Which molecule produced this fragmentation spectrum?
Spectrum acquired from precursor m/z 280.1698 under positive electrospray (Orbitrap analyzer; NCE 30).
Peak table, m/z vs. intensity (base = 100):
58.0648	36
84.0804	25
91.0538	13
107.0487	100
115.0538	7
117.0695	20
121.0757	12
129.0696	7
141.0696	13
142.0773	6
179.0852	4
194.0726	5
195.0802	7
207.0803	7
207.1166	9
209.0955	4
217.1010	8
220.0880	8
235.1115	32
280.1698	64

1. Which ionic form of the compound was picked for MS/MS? [M+H]+
2. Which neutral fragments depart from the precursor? C2H7N (dimethylamine or ethylamine) to 235.1115
3. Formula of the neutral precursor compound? C19H21NO
4. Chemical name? doxepin
5. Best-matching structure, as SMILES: CN(C)CCC=C1c2ccccc2COc2ccccc21
